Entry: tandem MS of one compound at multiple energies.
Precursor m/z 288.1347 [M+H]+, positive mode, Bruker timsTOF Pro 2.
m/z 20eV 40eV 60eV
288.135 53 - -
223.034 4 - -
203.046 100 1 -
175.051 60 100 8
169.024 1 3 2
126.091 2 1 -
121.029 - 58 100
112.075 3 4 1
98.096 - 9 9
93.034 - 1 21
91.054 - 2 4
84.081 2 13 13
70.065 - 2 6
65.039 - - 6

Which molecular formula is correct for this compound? C15H17N3O3. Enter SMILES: C1CCN(C(=O)COc2ccccc2-c2nnco2)CC1.
